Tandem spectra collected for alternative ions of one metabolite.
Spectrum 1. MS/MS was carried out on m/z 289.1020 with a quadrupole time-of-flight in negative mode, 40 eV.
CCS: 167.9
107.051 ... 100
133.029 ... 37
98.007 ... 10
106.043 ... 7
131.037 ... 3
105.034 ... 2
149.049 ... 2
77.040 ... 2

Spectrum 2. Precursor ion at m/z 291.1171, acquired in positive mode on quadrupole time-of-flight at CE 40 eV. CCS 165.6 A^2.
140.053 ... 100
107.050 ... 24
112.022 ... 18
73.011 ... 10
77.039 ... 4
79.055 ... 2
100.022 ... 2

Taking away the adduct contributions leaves 290.1093 from 289.1020 as [M-H]-, 290.1098 from 291.1171 as [M+H]+.
Question: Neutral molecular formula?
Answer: C15H18N2O2S
Question: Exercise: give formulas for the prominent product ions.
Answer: from the [M-H]- precursor, 133.029 C8H5O2-, 131.037 C8H5NO-, 107.051 C7H7O-, 106.043 C7H6O-, 98.007 C4H4NS-
Question: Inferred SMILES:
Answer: CCC(NC(=O)Cc1ccccc1O)c1ncc(C)s1
